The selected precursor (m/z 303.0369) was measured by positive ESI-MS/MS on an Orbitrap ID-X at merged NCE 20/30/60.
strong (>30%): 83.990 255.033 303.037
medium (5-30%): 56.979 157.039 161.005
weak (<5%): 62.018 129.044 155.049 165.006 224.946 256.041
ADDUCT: [M+H]+
FORMULA: C13H10N4OS2
NAME: 6-(1-benzofuran-2-yl)-3-[(methylsulfanyl)methyl][1,2,4]triazolo[3,4-b][1,3,4]thiadiazole
SMILES: CSCc1nnc2sc(-c3cc4ccccc4o3)nn12
